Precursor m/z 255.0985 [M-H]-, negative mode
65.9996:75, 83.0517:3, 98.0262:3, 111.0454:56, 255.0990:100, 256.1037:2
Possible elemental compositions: C11H16N2O5 (-0.6 ppm), C12H17FN2OS (+4.7 ppm), C11H19ClF2O2 (+6.3 ppm); 20 CHNOPSFCl formulas within 10 ppm
What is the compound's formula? C11H16N2O5
Formula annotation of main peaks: 111.0454 C6H7O2-, 65.9996 C3NO-
Substructure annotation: amide; alcohol; methoxy
2D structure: COc1cc(C(=O)NC2(CCO)CCOC2)on1
MS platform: Bruker timsTOF Pro 2
Collision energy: 20 eV
Collision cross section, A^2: 158.2
